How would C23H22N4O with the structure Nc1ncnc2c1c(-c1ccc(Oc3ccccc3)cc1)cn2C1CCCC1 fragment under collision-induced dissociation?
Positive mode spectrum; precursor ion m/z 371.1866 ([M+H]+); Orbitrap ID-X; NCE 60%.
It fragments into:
<5%: 261.1031 [C17H13N2O+] | 5-30%: 183.0797 / 193.0641 / 259.0875 [C17H11N2O+] / 286.0987 [C18H12N3O+] | >30%: 209.0829 [C12H9N4+] / 210.0908 / 303.1252 [C18H15N4O+]
